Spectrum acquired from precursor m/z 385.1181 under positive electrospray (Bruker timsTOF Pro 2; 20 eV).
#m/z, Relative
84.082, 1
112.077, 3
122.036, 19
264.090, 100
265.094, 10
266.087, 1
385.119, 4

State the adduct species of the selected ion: [M+H]+. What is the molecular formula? C18H17ClN6O2. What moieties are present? urea; benzene ring; piperidine; aryl chloride. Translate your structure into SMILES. O=C(Nc1cccnn1)N1CCCC(c2nc(-c3ccc(Cl)cc3)no2)C1.
